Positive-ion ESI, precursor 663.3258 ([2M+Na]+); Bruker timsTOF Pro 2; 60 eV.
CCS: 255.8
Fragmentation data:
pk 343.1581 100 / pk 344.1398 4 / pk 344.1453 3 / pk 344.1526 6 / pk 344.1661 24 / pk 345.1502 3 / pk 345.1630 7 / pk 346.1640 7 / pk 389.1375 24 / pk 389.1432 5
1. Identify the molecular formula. C16H24N4OS
2. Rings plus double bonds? 7
